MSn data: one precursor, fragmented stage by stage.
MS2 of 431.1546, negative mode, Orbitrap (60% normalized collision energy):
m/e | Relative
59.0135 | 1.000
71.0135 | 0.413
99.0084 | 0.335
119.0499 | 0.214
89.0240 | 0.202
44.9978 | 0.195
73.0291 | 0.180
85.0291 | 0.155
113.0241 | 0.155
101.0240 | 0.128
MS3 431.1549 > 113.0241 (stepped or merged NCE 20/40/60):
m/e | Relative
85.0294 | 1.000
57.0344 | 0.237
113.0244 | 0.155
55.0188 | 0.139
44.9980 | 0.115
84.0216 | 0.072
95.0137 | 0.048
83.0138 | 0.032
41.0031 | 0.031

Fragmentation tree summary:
C19H27O11- -(C14H22O8)-> C5H5O3-
Adduct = [M-H]-
Formula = C19H28O11
Np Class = Shikimates and Phenylpropanoids; Phenylethanoids (C6-C2)
Smiles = OCC1OC(OCCc2ccc(O)cc2)C(OC2OCC(O)(CO)C2O)C(O)C1O
Name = Darendoside A
Main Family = Lamiaceae
